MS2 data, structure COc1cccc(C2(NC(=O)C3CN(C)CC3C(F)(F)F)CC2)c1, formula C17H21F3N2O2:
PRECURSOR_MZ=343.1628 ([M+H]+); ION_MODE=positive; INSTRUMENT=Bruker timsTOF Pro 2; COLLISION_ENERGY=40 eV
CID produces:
343.1635 : 5
180.0641 : 25
164.1078 : 26
152.0688 : 100
147.0813 : 16
137.0218 : 14
132.0594 : 8
91.0552 : 16
